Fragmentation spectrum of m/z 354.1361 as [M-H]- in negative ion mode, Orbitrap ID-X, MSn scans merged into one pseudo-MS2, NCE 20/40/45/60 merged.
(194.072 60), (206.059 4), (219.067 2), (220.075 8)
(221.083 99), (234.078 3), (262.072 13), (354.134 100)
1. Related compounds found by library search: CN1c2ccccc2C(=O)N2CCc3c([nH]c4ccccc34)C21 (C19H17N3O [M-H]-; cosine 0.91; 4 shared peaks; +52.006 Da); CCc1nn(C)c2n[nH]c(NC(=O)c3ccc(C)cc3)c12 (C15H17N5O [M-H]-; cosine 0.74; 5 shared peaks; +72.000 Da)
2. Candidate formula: C21H17N5O
3. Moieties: urea; benzene ring; pyridine; pyrazole
4. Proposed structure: O=C1Nc2cc3[nH]nc(-c4ccncc4)c3cc2CN1Cc1ccccc1
